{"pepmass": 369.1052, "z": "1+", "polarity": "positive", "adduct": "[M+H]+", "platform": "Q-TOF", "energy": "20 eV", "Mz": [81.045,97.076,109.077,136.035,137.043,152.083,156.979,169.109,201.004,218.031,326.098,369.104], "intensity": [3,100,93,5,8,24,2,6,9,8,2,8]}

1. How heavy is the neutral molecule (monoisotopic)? 368.0977
2. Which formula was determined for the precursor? C15H21N4O3S2+
3. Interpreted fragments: 218.031 C8H12NO2S2+, 152.083 C7H10N3O+, 137.043 C8H9S+, 109.077 C6H9N2+, 97.076 C5H9N2+
4. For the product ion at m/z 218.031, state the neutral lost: C7H9N3O
5. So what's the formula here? C15H20N4O3S2
6. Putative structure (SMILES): c1csc2c1C(NC(=O)NCc1cnn(CC)c1)CC(C)S2(=O)=O
